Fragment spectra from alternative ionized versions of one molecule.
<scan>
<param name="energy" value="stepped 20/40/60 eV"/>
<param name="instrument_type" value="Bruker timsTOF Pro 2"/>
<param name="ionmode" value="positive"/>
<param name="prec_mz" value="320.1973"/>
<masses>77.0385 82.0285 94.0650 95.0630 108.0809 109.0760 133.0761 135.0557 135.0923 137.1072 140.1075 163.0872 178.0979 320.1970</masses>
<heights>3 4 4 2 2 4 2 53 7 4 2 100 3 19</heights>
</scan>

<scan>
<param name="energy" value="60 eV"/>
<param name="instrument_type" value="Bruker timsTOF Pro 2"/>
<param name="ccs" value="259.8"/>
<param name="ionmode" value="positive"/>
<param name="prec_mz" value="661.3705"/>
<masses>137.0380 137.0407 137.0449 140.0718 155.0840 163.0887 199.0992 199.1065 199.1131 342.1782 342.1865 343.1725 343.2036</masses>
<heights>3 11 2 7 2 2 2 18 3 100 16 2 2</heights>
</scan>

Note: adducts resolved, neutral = 319.1900 from 320.1973 as [M+H]+, 319.1906 from 661.3705 as [2M+Na]+.
1. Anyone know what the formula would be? C17H25N3O3
2. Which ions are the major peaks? from the [M+H]+ precursor, 163.0872 C9H11N2O+, 135.0923 C8H11N2+, 135.0557 C7H7N2O+, 109.0760 C6H9N2+, 94.0650 C6H8N+
3. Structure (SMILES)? Cn1cc(C(=O)NC2CC(O)C23CCOCC3)c(C2CCC2)n1
